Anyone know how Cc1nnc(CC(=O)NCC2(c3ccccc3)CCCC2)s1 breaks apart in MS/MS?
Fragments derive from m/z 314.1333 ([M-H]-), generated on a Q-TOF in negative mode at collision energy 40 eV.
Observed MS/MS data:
mass/charge & Rel. Int. & assignment \\
72.998 & 5 &  \\
86.007 & 12 &  \\
100.995 & 5 &  \\
113.017 & 50 & C4H5N2S- \\
169.033 & 2 & C6H7N3OS- \\
241.135 & 100 &  \\
